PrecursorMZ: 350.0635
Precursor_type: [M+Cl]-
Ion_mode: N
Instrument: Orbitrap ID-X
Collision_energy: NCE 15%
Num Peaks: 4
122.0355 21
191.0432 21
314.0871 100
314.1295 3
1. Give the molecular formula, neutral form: C12H12F3N5O2
2. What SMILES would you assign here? Cc1cc(NC(=O)C(C)n2nc(C(F)(F)F)ccc2=O)n[nH]1
